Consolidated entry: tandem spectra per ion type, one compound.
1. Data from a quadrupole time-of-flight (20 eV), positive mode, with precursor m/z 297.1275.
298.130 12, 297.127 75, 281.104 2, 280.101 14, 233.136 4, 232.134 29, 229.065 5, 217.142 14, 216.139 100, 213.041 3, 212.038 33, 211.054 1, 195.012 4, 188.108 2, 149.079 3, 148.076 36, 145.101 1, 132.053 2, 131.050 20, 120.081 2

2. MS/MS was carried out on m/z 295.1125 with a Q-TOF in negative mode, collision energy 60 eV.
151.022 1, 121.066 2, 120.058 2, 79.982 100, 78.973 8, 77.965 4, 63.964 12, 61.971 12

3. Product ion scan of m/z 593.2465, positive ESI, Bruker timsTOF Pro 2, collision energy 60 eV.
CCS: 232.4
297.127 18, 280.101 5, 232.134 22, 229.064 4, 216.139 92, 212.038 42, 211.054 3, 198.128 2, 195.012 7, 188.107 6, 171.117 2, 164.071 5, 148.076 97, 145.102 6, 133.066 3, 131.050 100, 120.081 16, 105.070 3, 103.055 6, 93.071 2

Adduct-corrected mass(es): 296.1202 from 297.1275 as [M+H]+, 296.1198 from 295.1125 as [M-H]-, 296.1196 from 593.2465 as [2M+H]+.
{"formula": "C14H20N2O3S", "fragments": "from the [M-H]- precursor, 79.982 H2NO2S-, 78.973 HNO2S-, 77.965 NO2S-, 63.964 O2S-, 61.971 NOS-", "smiles": "Cc1cc(C)c(S(N)(=O)=O)cc1C(=O)NCC1CCC1"}
